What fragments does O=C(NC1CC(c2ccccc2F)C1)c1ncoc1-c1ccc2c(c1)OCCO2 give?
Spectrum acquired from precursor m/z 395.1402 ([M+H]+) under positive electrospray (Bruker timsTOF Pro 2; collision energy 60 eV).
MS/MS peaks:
109.045 41 C7H6F+
135.045 11
146.060 8 C9H8NO+
147.045 100
148.042 29
163.040 73
174.056 77
202.051 17
Collision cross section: 193.6
